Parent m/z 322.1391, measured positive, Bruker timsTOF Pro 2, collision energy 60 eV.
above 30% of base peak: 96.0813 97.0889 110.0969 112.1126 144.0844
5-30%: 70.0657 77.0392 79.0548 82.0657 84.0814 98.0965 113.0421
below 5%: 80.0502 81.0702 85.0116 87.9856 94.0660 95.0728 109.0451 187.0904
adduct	[M+H]+
candidate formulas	C16H20FN3OS (+2.2 ppm), C14H22F2NO3P (+4.0 ppm), C19H19N3S (+5.8 ppm); 40 CHNOPSFCl formulas within 10 ppm
formula	C16H20FN3OS
fragments	144.0844 C7H14NS+, 112.1126 C7H14N+, 110.0969 C7H12N+, 98.0965 C6H12N+, 97.0889 C6H11N+, 96.0813 C6H10N+, 84.0814 C5H10N+, 82.0657 C5H8N+
smiles	CN1CCCC(CSc2nnc(Cc3ccccc3F)o2)C1
